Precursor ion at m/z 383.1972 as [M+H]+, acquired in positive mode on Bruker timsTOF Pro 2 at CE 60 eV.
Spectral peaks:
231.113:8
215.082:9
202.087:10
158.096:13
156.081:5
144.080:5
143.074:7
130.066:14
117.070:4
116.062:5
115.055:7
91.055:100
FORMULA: C22H26N2O4
SMILES: O=C1OCCN1c1cccc2c1CCN(CC(O)COCc1ccccc1)C2
NAME: 3-{2-[(2R)-3-(benzyloxy)-2-hydroxypropyl]-1,2,3,4-tetrahydroisoquinolin-5-yl}-1,3-oxazolidin-2-one
